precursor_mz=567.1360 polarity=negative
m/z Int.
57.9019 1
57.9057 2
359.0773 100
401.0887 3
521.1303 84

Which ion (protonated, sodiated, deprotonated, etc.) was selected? [M+HCOO]-
So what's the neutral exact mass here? 522.1373
Candidate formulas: C24H26O13 (+0.9 ppm), C14H32ClN8O5PS2 (+2.8 ppm), C17H22F4N10OS2 (+4.3 ppm), C16H30Cl2F5N4O3P (+4.8 ppm); 284 CHNOPSFCl formulas within 5 ppm
Chemical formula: C24H26O13
Fragment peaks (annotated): 521.1303 C24H25O13-; 401.0887 C20H17O9-; 359.0773 C18H15O8-
Which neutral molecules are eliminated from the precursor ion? CH2O2 (formic acid from the adduct) to 521.1303
State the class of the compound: Isoflavonoids
Metabolite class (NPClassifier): Shikimates and Phenylpropanoids > Isoflavonoids > Isoflavones
Present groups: phenol; alcohol; methoxy; glycoside; benzene ring
Please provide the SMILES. c1c(-c2coc3cc(OC4OC(CO)C(O)C(O)C4O)c(OC)c(O)c3c2=O)cc(OC)c(OC)c1O
Which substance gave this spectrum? Iridin
Which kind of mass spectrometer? Orbitrap ID-X
Collision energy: NCE 20%
